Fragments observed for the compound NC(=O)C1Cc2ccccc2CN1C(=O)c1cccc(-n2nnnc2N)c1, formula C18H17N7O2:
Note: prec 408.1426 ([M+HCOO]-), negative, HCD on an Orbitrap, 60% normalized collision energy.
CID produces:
strong (>30%): 116.038 117.046 142.041 160.052 274.100 276.115 302.095 319.121
medium (5-30%): 41.998 [CNO-] 119.025 132.033 145.041 [C8H5N2O-] 158.062 [C10H8NO-] 161.036 170.036 198.031 258.105 260.084 284.084 301.111
